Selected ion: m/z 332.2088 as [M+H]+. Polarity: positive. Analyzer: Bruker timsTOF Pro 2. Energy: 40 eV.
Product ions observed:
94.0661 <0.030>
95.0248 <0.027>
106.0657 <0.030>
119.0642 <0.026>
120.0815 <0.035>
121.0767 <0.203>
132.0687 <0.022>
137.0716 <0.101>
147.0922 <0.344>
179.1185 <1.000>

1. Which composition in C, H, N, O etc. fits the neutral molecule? C17H25N5O2
2. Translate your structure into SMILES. COCCn1cc2c(n1)C(NC(=O)c1cn(C(C)C)cn1)CCC2
